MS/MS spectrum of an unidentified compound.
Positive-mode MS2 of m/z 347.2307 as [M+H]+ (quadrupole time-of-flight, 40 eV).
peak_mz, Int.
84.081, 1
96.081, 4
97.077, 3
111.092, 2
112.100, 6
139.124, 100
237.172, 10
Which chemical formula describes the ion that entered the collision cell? C16H27N8O+
Which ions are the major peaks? 237.172 C12H21N4O+; 139.124 C8H15N2+; 112.100 C6H12N2+; 96.081 C6H10N+
Write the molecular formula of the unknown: C16H26N8O
SMILES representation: CCc1noc(C(C)N2CCN(C(C)c3nnnn3C3CC3)CC2)n1
